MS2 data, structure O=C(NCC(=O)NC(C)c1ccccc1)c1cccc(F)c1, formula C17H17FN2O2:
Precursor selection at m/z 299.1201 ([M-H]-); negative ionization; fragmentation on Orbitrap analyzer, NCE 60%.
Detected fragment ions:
'41.9981','0.418' <CNO->
'75.0235','0.341' <C6H3->
'93.0340','0.048'
'95.0297','1.000' <C6H4F->
'98.0116','0.081' <C3H2N2O2->
'114.0344','0.066' <C8H4N->
'134.0406','0.107' <C8H5FN->
'138.0354','0.031'
'139.0194','0.037'
'178.0304','0.023' <C9H5FNO2->
